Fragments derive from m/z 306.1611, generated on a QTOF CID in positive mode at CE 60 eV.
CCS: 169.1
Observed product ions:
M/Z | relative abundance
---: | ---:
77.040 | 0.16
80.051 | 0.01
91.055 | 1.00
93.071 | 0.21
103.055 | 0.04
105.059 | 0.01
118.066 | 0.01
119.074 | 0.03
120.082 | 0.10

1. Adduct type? [M+H]+
2. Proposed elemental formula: C19H19N3O
3. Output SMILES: C(NC(=O)Cc1ccccc1)c1ccc(Cn2cccn2)cc1
